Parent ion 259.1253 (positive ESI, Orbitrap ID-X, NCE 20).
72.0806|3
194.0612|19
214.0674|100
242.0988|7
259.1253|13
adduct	[M+H]+
neutral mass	258.1180
candidate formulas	C12H16F2N2O2 (+0.2 ppm), C7H17ClF2N6 (+3.5 ppm), C15H15FN2O (+4.6 ppm); 8 CHNOPSFCl formulas within 5 ppm
formula	C12H16F2N2O2
fragments	242.0988 C12H14F2NO2+, 214.0674 C10H10F2NO2+, 194.0612 C10H9FNO2+
rdbe	5
groups	amide, secondary amine, benzene ring
smiles	CCNCCNC(=O)c1ccccc1OC(F)F
